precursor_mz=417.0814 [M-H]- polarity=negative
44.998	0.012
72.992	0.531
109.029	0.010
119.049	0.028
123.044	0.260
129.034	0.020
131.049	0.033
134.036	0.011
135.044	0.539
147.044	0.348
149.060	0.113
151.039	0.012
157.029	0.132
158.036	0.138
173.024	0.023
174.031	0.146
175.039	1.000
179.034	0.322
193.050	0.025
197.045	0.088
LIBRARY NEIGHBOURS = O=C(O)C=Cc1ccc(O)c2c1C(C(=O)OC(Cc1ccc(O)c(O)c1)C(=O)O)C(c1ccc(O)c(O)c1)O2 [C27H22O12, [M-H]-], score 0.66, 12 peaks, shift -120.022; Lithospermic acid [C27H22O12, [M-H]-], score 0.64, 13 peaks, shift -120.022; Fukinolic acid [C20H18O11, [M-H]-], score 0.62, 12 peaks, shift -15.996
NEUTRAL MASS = 418.0900
CANDIDATE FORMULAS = C21H20Cl2F4 (+2.1 ppm), C20H18O10 (-3.2 ppm), C10H22ClF3N4O6S (-3.3 ppm); 135 CHNOPSFCl formulas within 5 ppm
FORMULA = C20H18O10
PRECURSOR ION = C20H17O10-
FRAGMENTS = 179.034 C9H7O4-; 175.039 C10H7O3-; 174.031 C10H6O3-; 158.036 C10H6O2-; 147.044 C9H7O2-; 135.044 C8H7O2-; 123.044 C7H7O2-; 72.992 C2HO3-
DIAGNOSTIC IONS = 179.034 = caffeate
GROUPS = carboxylic acid, ester, phenol, benzene ring
SMILES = O=C(O)Cc1c(C=CC(=O)OC(Cc2ccc(O)c(O)c2)C(=O)O)ccc(O)c1O
NAME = Salvianolic acid D
MAIN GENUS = Salvia
INSTRUMENT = Orbitrap ID-X
COLLISION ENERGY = NCE 60%
